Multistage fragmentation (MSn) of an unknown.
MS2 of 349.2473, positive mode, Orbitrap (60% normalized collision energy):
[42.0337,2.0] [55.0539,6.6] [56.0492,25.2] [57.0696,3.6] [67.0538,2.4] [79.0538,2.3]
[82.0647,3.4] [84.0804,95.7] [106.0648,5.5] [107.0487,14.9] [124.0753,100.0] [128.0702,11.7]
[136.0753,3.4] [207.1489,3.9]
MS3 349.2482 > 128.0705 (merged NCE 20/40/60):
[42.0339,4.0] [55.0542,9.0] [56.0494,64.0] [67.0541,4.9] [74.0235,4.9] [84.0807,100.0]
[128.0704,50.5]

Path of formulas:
C20H33N2O3+ -(C14H23NO)-> C6H10NO2+
- Which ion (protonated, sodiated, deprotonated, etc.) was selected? [M+H]+
- Elemental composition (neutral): C20H32N2O3
- Compound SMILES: Cc1cc(N)c(OC(C)C)cc1C1CCN(C(=O)OC(C)(C)C)CC1
